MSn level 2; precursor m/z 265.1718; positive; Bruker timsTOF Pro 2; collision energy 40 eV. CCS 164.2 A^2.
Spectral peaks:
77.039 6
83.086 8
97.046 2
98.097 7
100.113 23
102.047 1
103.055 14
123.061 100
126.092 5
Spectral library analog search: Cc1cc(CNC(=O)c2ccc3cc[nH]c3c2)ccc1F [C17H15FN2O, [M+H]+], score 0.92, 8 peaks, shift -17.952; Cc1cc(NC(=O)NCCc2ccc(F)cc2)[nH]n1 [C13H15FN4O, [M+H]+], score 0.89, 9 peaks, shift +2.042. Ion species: [M+H]+. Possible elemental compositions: C15H21FN2O (+2.8 ppm), C13H26FO2P (-3.5 ppm), C14H26ClFO (-4.2 ppm), C18H20N2 (+7.1 ppm), C8H18F2N8 (+8.6 ppm); 10 CHNOPSFCl formulas within 10 ppm. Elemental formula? C15H21FN2O. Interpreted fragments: 123.061 C8H8F+; 100.113 C6H14N+; 83.086 C6H11+. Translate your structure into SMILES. Cc1ccc(CNC(=O)N2CCCCC2C)cc1F.
